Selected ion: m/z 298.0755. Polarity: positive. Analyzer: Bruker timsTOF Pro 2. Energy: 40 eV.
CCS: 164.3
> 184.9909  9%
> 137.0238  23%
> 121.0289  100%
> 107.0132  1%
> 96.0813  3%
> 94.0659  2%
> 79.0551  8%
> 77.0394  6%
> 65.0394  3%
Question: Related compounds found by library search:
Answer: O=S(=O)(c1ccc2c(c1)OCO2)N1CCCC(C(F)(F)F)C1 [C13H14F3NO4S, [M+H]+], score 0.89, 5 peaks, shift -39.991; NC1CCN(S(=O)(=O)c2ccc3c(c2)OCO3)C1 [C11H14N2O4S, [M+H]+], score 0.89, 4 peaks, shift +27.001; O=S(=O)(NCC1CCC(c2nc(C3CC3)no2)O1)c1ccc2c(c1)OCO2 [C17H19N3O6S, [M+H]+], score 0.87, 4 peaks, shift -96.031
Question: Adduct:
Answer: [M+H]+
Question: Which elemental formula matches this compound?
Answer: C13H15NO5S
Question: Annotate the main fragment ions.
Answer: 184.9909 C7H5O4S+; 121.0289 C7H5O2+; 79.0551 C6H7+; 77.0394 C6H5+; 65.0394 C5H5+
Question: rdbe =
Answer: 7
Question: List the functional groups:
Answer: alcohol, sulfonamide, benzene ring, piperidine, pyrrolidine
Question: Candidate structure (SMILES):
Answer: O=S(=O)(c1ccc2c(c1)OCO2)N1CC2C(CO)C2C1
Question: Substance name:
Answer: [(1R,5S,6R)-3-(1,3-dioxaindane-5-sulfonyl)-3-azabicyclo[3.1.0]hexan-6-yl]methanol
